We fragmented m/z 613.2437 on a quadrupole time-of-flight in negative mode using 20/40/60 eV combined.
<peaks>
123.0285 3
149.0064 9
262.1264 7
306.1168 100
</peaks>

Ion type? [2M-H]-. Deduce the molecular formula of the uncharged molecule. C16H21NO3S. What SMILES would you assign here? O=C(O)CN(C(=O)C1CC1c1ccsc1)C1CCCCC1.
